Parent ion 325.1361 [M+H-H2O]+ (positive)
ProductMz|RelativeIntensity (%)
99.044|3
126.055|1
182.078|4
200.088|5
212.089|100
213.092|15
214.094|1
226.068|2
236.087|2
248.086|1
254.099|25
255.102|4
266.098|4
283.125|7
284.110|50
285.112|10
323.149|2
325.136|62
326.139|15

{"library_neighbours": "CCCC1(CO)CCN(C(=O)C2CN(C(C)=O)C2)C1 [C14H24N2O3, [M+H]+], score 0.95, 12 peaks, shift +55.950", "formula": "C19H19FN2O3", "smiles": "O=C1COc2ccc(CNC3CCCOc4cc(F)ccc43)cc2N1", "instrument": "Bruker timsTOF Pro 2", "collision_energy": "20 eV", "ccs": "170.7"}
